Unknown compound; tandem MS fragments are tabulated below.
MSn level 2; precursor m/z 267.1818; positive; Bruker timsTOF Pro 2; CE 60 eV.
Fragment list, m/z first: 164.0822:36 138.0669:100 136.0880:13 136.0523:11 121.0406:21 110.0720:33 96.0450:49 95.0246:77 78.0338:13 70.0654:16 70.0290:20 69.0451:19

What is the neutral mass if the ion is [M+H]+? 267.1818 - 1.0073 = 266.1745 Da.
Against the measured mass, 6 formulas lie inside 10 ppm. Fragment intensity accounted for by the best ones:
C13H22N4O2 +0.9 ppm, 100%
C10H23FN4O3 -3.4 ppm, 78%
C8H23ClN8 +4.1 ppm, 67%
C11H27N2O3P -5.3 ppm, 56%
Fragments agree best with C13H22N4O2, which has 5 rings plus double bonds and a +0.9 ppm error.
What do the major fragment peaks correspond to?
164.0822 C8H10N3O+, loss of C5H13NO
138.0669 C6H8N3O+, loss of C7H15NO
121.0406 C6H5N2O+, loss of C7H18N2O
110.0720 C5H8N3+, loss of C8H15NO2
96.0450 C5H6NO+, loss of C8H17N3O
95.0246 C4H3N2O+, loss of C9H20N2O
70.0654 C4H8N+, loss of C9H15N3O2
70.0290 C3H4NO+, loss of C10H19N3O
69.0451 C3H5N2+, loss of C10H18N2O2
Annotated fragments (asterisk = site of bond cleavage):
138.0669 *N(*)c1nccc(OCC)n1
121.0406 *c1nccc(OCC)n1
95.0246 *Oc1ccnc(*)n1
70.0290 *N(*)CCOC
Top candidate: 4-ethoxy-2-[4-(2-methoxyethyl)piperazin-1-yl]pyrimidine, C13H22N4O2, SMILES CCOc1ccnc(N2CCN(CCOC)CC2)n1
